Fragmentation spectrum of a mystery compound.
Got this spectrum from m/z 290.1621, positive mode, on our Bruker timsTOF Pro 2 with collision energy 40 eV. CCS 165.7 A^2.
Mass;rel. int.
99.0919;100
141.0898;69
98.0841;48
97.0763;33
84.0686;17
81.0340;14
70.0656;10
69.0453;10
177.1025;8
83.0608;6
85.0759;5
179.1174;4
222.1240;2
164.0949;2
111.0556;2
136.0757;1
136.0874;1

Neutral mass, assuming [M+H]+: 290.1621 - 1.0073 = 289.1548 Da.
Mass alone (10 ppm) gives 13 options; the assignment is C14H19N5O2, error +3.3 ppm, RDBE 8.
Annotated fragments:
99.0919 C5H11N2+, loss of C9H9N3O2
98.0841 C5H10N2+, loss of C9H10N3O2
97.0763 C5H9N2+, loss of C9H11N3O2
84.0686 C4H8N2+, loss of C10H12N3O2
81.0340 C5H5O+, loss of C9H15N5O
70.0656 C4H8N+, loss of C10H12N4O2
69.0453 C3H5N2+, loss of C11H15N3O2
Fragment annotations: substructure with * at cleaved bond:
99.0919 *C1CN(*)CCN1C
98.0841 *C1CN(*)CCN1C
97.0763 *C1CN(*)CCN1C
81.0340 *Cc1ccoc1
The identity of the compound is CN1CCN(C(=O)NCc2ccoc2)CC1c1ncc[nH]1, formula C14H19N5O2.
